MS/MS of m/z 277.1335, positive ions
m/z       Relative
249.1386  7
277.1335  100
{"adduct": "[M+H]+", "neutral_mass": "276.1263", "formula": "C18H16N2O", "smiles": "O=C1C(=Cc2ccncc2)CCCC1=Cc1ccncc1", "name": "SC66", "instrument": "Orbitrap ID-X", "collision_energy": "20% (normalized)"}
